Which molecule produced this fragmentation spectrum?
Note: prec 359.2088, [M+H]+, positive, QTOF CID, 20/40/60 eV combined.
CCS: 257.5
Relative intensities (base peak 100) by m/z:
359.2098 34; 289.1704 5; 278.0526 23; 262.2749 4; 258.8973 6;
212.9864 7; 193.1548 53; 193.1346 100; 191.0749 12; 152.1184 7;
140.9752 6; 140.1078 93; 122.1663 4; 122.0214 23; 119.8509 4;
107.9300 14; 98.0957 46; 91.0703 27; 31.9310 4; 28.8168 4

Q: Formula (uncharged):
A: C19H26N4O3
Q: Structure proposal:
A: CC(C)(C)C(=O)N1CCCC1C(=O)Nc1cccc(N2CCNC2=O)c1
